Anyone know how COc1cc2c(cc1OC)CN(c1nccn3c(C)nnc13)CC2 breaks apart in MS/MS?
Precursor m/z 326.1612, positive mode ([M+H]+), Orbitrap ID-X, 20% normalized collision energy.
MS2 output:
   peak_mz  intensity annotation
================================
   177.091         14  C11H13O2+
   192.102          3 C11H14NO2+
   326.161        100 C17H20N5O2+
